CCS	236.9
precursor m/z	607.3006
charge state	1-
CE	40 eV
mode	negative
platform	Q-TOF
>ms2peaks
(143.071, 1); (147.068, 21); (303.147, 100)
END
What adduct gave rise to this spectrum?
[2M-H]-
Formula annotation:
C15H20N4O3
Major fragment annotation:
303.147 C15H19N4O3-, 147.068 C7H7N4-
Which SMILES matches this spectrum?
Cc1cc2c(NCC(C(=O)O)C3CCOCC3)nccn2n1
